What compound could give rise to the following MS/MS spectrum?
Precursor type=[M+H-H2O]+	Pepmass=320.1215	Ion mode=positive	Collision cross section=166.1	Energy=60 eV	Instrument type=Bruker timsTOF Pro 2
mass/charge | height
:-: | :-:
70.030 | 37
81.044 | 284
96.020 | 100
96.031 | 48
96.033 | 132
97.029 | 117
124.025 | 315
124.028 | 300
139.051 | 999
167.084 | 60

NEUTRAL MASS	337.1238
PRECURSOR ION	C16H16F2N3O2+
FORMULA	C16H17F2N3O3
RDBE	9
GROUPS	amide; alcohol; methoxy; benzene ring; pyrrolidine; pyrazole; aryl fluoride
SMILES	n1c(C(=O)N2CC(O)CC2c2ccc(F)c(F)c2)cc(OC)n1C
